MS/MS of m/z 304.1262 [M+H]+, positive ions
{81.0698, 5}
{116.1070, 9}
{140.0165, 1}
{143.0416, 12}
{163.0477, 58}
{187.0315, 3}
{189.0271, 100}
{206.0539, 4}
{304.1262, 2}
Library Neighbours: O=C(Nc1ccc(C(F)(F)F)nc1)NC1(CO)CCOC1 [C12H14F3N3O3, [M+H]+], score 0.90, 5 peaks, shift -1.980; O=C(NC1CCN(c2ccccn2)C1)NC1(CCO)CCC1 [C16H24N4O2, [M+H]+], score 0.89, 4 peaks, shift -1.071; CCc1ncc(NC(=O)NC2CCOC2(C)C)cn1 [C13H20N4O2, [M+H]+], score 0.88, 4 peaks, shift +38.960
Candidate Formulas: C8H17ClF3N7 (+1.0 ppm), C13H16F3N3O2 (-1.8 ppm), C10H23ClFN3O2S (+1.9 ppm), C16H15F2N3O (+2.0 ppm); 15 CHNOPSFCl formulas within 5 ppm
Formula: C13H16F3N3O2
Fragments: 189.0271 C7H4F3N2O+, 163.0477 C6H6F3N2+, 143.0416 C6H5F2N2+
Groups: alcohol, urea, pyridine, trifluoromethyl
Smiles: O=C(Nc1ccc(C(F)(F)F)nc1)NC1(CO)CCCC1
Name: 3-[1-(hydroxymethyl)cyclopentyl]-1-[6-(trifluoromethyl)pyridin-3-yl]urea
Instrument: Orbitrap ID-X
Collision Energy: NCE 30
